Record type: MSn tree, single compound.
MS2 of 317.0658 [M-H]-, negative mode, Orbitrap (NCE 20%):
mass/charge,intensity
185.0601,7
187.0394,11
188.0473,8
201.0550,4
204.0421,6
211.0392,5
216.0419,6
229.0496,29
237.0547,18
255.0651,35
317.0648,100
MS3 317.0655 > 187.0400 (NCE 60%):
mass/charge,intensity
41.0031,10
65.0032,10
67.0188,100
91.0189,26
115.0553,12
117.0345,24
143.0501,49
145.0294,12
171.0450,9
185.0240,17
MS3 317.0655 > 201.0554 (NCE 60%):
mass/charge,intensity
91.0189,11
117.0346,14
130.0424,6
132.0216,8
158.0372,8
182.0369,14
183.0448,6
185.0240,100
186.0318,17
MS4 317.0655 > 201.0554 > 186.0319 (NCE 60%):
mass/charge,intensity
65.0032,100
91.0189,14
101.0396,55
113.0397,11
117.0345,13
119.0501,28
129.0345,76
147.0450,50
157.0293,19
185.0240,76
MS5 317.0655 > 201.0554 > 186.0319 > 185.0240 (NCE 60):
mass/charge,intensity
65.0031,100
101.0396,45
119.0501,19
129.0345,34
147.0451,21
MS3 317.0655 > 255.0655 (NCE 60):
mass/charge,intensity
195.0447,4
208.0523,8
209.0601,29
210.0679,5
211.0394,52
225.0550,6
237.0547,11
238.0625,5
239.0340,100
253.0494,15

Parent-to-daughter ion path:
C16H13O7- -(C5H6O4)-> C11H7O3-
C16H13O7- -(C4H4O4)-> C12H9O3- -(CH3)-> C11H6O3- -(H)-> C11H5O3-
C16H13O7- -(CH2O3)-> C15H11O4-
Formula: C16H14O7
Class: Organoheterocyclic compounds > Naphthopyrans > Naphthopyranones
Name: Nanaomycin E
Smiles: CC1OC(CC(=O)O)CC23OC12C(=O)c1c(O)cccc1C3=O
Main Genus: Streptomyces
